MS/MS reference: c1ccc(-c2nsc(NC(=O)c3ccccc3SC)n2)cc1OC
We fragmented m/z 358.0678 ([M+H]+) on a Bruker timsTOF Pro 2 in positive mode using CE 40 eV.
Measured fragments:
major (> 30 %): 151.0220 [C8H7OS+]
moderate (5–30 %): 123.0271 [C7H7S+] 153.0183
Ion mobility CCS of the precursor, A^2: 183.3
